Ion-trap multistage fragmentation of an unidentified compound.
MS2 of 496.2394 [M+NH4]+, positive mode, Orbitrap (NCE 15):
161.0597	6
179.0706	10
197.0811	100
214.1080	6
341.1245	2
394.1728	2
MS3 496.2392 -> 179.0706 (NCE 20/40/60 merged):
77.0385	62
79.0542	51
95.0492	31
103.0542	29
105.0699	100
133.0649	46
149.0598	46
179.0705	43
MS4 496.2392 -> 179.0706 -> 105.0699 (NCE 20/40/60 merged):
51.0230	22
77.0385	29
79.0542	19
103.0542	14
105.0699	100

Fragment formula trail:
C21H38NO12+ -(C11H27NO9)-> C10H11O3+ -(C2H2O3)-> C8H9+
Formula	C21H34O12
Smiles	CC(C)CC(=O)OC1OC=C(COC2OC(CO)C(O)C(O)C2O)C2CC(O)C(O)(CO)C12
Name	Kanokoside B
Main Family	Adoxaceae
